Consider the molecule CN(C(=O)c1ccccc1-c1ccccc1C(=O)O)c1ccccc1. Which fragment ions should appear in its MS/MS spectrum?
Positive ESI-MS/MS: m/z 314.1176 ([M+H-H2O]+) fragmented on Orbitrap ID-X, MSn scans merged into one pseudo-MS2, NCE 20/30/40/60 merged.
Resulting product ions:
strong (>30%): 51.023 77.039 [C6H5+] 95.049 [C6H7O+] 106.065 [C7H8N+] 134.060 [C8H8NO+]
medium (5-30%): 79.054 [C6H7+]
